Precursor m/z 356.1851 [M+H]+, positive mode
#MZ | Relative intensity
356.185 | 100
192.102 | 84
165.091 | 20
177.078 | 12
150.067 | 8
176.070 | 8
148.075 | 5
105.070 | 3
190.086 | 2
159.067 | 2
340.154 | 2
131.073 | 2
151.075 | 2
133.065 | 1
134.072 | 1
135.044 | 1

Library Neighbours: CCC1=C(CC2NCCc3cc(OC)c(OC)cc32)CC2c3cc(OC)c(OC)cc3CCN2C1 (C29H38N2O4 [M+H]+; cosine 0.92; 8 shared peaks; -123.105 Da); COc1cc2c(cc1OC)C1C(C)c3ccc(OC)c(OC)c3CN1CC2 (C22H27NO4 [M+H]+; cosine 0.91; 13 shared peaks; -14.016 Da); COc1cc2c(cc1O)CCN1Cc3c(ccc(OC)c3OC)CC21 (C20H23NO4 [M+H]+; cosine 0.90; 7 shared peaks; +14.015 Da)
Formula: C21H25NO4
Name: D-Tetrahydropalmatine
Smiles: COc1cc2c(cc1OC)C1Cc3ccc(OC)c(OC)c3CN1CC2
Main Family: Papaveraceae
Instrument: Orbitrap ID-X
Collision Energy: merged NCE 20/45/60
